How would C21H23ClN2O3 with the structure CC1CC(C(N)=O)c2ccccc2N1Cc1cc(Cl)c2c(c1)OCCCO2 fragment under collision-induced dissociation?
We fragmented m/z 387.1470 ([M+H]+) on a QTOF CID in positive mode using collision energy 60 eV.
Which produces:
169.005 100, 157.005 31, 77.039 13, 138.995 10, 197.037 9, 111.000 8, 105.070 7, 113.016 7, 115.055 5, 75.024 4, 133.065 4, 141.011 4.
